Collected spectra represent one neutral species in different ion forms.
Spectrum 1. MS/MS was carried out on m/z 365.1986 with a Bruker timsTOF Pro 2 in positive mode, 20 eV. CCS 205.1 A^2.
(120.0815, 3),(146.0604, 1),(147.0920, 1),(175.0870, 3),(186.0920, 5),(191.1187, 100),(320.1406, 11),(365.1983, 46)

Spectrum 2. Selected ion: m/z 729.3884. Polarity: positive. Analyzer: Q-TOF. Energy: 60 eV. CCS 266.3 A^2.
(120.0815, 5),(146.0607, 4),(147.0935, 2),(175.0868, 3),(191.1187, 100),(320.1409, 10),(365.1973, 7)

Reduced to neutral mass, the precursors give 364.1913 from 365.1986 as [M+H]+; 364.1906 from 729.3884 as [2M+H]+.
{"formula": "C21H24N4O2", "fragments": "from the [M+H]+ precursor, 320.1406 C19H18N3O2+, 191.1187 C11H15N2O+, 175.0870 C10H11N2O+", "smiles": "c1(CC)ccc(-c2noc(CNc3ccc(C(=O)NCC)cc3C)n2)cc1"}
